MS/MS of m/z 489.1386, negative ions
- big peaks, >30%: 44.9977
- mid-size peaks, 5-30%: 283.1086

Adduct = [M+HCOO]-
Formula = C24H25FO5S
Class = Organooxygen compounds / Carbohydrates and carbohydrate conjugates
Smiles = Cc1ccc(C2OC(CO)C(O)C(O)C2O)cc1Cc1ccc(-c2ccc(F)cc2)s1
Name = Canagliflozin
Instrument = Orbitrap ID-X
Collision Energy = 60% (normalized)
